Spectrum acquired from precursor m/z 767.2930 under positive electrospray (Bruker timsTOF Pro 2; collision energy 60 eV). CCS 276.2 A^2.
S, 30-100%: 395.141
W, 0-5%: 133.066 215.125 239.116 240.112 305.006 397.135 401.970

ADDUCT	[2M+Na]+
FORMULA	C20H24N2O3S
SMILES	CCc1ccc(C(=O)N2CCN(S(=O)(=O)Cc3ccccc3)CC2)cc1
